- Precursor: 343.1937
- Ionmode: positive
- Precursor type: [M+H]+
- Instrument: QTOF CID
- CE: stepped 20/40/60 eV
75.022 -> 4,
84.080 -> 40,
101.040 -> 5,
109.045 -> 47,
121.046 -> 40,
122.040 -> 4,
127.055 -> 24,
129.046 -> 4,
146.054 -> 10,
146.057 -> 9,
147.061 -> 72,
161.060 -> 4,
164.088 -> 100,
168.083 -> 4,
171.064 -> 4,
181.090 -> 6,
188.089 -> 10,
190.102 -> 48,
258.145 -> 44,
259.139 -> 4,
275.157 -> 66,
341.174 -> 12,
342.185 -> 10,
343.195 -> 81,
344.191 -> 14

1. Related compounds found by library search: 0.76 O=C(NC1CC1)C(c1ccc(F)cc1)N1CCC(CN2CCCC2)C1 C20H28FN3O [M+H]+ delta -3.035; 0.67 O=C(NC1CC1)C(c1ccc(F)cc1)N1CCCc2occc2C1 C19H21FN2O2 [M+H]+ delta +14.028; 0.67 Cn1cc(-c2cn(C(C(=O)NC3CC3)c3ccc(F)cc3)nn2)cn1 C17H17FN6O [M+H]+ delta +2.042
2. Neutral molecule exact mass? 342.1856
3. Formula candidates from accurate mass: C19H23FN4O (+2.4 ppm), C9H21F3N10O (+3.6 ppm), C17H33Cl2FO (-8.3 ppm); 41 CHNOPSFCl formulas within 10 ppm
4. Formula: C19H23FN4O
5. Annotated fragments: 342.185 C19H23FN4O+, 275.157 C16H20FN2O+, 190.102 C12H13FN+, 164.088 C10H11FN+, 147.061 C10H8F+, 121.046 C8H6F+, 109.045 C7H6F+, 84.080 C5H10N+
6. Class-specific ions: 109.045 = fluorobenzyl
7. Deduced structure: O=C(NC1CC1)C(c1ccc(F)cc1)N1CCCC1Cn1cccn1
8. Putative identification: N-cyclopropyl-2-(4-fluorophenyl)-2-{2-[(1H-pyrazol-1-yl)methyl]pyrrolidin-1-yl}acetamide
